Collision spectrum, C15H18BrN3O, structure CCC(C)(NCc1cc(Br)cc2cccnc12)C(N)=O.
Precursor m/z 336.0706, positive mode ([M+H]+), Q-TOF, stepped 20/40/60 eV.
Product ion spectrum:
m=114.0466 h=9; m=140.0500 h=9; m=141.0576 h=89; m=219.9759 h=100; m=291.0493 h=49; m=336.0704 h=32.
